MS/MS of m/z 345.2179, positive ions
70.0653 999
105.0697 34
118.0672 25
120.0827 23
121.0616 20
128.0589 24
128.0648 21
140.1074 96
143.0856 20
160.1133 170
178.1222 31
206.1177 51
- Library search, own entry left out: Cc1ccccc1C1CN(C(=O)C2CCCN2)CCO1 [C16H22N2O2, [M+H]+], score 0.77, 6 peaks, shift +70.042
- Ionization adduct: [M+H]+
- Formula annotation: C20H28N2O3
- Parent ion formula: C20H29N2O3+
- How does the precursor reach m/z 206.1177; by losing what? C8H13NO
- Sum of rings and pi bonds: 8
- Which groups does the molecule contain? amide, benzene ring, morpholine, pyrrolidine
- Annotation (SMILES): CCCC(=O)N1CCCC1C(=O)N1CC(C)OC(c2ccccc2)C1
- Which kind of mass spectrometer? Bruker timsTOF Pro 2
- Collision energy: 40 eV
- Collision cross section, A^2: 182.3
